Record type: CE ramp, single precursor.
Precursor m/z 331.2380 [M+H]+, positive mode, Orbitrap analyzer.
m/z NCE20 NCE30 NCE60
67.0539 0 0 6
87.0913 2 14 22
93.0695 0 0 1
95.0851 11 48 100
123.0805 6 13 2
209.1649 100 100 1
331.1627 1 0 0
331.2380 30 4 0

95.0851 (C7H11+) becomes the base peak at high energy, while 209.1649 (C12H21N2O+) holds that role at low energy.
- Top-ranked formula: C20H30N2O2
- Canonical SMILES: O=C(C1CC2CCC1C2)N1CCN(C(=O)C2CC3CCC2C3)CC1
